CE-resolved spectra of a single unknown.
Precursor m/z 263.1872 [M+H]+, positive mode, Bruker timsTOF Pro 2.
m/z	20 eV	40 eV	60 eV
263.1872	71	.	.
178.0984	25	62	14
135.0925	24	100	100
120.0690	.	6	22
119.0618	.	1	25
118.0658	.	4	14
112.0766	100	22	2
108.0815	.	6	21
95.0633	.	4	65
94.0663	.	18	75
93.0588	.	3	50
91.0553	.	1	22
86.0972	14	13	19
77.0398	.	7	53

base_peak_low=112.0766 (C6H10NO+); base_peak_high=135.0925 (C8H11N2+)
Predicted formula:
C14H22N4O
Structure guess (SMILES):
c12c(C)n[nH]c1CCC(NC(=O)N1CCCCC1)C2
Annotated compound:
N-(3-methyl-4,5,6,7-tetrahydro-1H-indazol-5-yl)piperidine-1-carboxamide
